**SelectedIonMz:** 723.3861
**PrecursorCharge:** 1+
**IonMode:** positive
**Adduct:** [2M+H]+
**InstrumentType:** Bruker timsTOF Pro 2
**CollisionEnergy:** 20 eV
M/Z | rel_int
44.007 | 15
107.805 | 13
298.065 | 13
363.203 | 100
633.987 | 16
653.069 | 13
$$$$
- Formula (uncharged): C21H23N5O
